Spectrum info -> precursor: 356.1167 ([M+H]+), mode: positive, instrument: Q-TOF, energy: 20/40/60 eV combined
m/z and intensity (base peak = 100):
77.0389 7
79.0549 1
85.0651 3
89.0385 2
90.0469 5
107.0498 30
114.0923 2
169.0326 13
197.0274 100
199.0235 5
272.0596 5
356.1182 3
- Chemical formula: C16H21NO6S
- Putative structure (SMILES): Cc1ccc(S(C)(=O)=O)cc1C(=O)N(CC(=O)O)C1CCOCC1
- What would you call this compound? 2-[1-(5-methanesulfonyl-2-methylphenyl)-N-(oxan-4-yl)formamido]acetic acid
